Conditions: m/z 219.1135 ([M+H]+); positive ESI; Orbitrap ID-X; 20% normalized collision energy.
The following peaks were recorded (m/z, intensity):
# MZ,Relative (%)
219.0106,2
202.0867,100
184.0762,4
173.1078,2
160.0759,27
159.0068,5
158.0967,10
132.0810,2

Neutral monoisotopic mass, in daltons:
218.1055
Which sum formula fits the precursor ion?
C12H15N2O2+
For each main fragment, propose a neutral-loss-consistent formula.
202.0867 C12H12NO2+, 184.0762 C12H10NO+, 160.0759 C10H10NO+, 158.0967 C11H12N+
Which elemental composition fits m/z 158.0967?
C11H12N+
Neutral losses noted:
H3N (ammonia) to 202.0867
Neutral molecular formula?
C12H14N2O2
Ring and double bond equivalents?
7
Compound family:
Indolyl carboxylic acids and derivatives
Natural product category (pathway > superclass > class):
Amino acids and Peptides / Small peptides
Functional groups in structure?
carboxylic acid; primary amine; benzene ring; indole
Putative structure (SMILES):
Cn1cc(CC(N)C(=O)O)c2ccccc21
Name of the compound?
1-Methyl-L-tryptophan
In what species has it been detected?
Aspergillus fumigatus
